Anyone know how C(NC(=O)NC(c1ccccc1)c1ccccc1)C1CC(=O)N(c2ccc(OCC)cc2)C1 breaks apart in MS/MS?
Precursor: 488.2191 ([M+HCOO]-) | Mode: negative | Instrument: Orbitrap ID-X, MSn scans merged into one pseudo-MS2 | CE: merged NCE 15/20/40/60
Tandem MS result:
120.0455	100
204.0903	56
44.9977	10
93.0346	9
233.1292	8
102.0350	6
118.0299	5
41.9984	4
